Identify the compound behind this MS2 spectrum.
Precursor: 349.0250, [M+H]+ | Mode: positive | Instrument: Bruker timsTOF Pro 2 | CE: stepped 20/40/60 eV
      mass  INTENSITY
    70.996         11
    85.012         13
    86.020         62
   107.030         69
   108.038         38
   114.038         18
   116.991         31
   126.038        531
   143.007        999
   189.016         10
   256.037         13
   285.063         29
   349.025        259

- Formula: C13H14ClFN2O2S2
- Structure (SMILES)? Cc1nc(CNS(=O)(=O)Cc2ccc(F)c(Cl)c2)sc1C
